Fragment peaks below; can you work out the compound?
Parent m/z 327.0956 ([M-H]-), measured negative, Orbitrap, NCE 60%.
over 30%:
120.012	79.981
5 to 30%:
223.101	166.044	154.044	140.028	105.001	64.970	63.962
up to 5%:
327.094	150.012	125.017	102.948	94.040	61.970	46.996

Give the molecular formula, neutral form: C13H20N4O2S2
What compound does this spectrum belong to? N-{1-[2-(methylsulfanyl)pyrimidin-4-yl]piperidin-3-yl}cyclopropanesulfonamide
Best-matching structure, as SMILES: CSc1nccc(N2CCCC(NS(=O)(=O)C3CC3)C2)n1
